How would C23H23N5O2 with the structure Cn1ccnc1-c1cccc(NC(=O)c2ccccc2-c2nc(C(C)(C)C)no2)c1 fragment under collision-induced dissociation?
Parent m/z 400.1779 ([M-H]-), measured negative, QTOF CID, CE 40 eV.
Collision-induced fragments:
97.0770 7 = C5H9N2-, 118.0310 33 = C7H4NO-, 146.0250 33, 158.0484 19, 159.0566 14, 170.0717 36 = C10H8N3-, 185.0710 12 = C11H9N2O-, 198.0673 100 = C11H8N3O-, 201.1031 33 = C12H13N2O-, 253.1450 17, 317.1046 14, 400.1773 41 = C23H22N5O2-
Collision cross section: 201.7
